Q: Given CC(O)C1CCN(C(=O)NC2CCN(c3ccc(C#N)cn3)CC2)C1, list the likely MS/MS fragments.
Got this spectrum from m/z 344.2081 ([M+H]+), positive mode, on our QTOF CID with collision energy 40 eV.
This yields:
M/Z, norm. int. [%]
98.0966, 100
132.0562, 59
186.1033, 35
116.1071, 33
229.1092, 23
142.0862, 15
158.0718, 13
81.0697, 9
99.0809, 7
69.0699, 7
70.0652, 5
184.0885, 5
79.0536, 3
96.0812, 2
69.0570, 2
68.0494, 2
